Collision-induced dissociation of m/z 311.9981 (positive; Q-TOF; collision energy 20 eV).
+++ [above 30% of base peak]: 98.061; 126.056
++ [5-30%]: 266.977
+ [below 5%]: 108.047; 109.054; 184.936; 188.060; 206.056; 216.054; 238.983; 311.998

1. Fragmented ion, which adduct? [M+H]+
2. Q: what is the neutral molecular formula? C11H10BrN3O3
3. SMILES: c1(C2(C(N)=O)CCC2)nc(-c2ccc(Br)o2)no1
4. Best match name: 1-[3-(5-bromofuran-2-yl)-1,2,4-oxadiazol-5-yl]cyclobutane-1-carboxamide
